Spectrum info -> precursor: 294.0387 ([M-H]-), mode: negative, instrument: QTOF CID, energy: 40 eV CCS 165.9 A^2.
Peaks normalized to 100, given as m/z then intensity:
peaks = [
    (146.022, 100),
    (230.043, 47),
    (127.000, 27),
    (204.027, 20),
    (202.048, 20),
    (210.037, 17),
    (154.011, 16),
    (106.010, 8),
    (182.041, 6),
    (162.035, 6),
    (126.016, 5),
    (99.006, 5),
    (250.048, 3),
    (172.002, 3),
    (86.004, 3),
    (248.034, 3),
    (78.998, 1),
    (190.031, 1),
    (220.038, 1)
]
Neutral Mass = 295.0456
Precursor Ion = C14H7F3NO3-
Fragments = 250.048 C13H7F3NO-, 230.043 C13H6F2NO-, 202.048 C12H6F2N-, 154.011 C7H2F2NO-, 146.022 C6H3F3N-, 126.016 C6H2F2N-, 106.010 C6HFN-
Neutral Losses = CO2 (carbon dioxide) to 250.048
Formula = C14H8F3NO3
Rdbe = 10
Groups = carboxylic acid; amide; benzene ring; aryl fluoride
Smiles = O=C(O)c1cccc(C(=O)Nc2cc(F)c(F)cc2F)c1
